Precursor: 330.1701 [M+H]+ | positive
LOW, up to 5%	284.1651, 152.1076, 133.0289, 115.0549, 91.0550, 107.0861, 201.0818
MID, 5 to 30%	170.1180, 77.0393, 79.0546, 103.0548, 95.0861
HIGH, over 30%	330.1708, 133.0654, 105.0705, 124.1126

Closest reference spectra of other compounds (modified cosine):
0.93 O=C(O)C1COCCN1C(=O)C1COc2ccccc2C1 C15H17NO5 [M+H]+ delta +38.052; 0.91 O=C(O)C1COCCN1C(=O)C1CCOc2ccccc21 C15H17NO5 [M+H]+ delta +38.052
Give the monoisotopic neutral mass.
329.1627
Write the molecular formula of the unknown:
C19H23NO4
Which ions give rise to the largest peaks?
170.1180 C9H16NO2+, 133.0654 C9H9O+, 124.1126 C8H14N+, 105.0705 C8H9+, 77.0393 C6H5+
Structure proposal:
O=C(C1CCOc2ccccc21)N1CC2CCCCC2(C(=O)O)C1
MS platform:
Bruker timsTOF Pro 2
Collision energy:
stepped 20/40/60 eV
CCS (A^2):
176.7
